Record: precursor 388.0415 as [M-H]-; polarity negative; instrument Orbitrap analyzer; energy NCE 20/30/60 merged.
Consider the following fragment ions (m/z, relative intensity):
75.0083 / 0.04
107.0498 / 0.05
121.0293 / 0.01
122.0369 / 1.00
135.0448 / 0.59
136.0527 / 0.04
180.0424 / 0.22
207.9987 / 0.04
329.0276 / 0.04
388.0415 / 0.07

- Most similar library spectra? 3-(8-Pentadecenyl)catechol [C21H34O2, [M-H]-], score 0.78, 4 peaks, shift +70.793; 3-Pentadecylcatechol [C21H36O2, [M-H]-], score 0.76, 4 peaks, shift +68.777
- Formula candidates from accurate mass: C19H16ClNO4S (-0.2 ppm), C21H7N7S (+1.1 ppm), C14H17Cl2N5O2S (+2.0 ppm), C16H14ClF2NO6 (+2.6 ppm), C20H12ClN5S (-3.6 ppm); 93 CHNOPSFCl formulas within 5 ppm
- Elemental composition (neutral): C19H16ClNO4S
- Calculated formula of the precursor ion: C19H15ClNO4S-
- What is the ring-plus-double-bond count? 12
- Assigned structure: Cc1cc(OCc2nc(-c3ccccc3Cl)cs2)ccc1OCC(=O)O
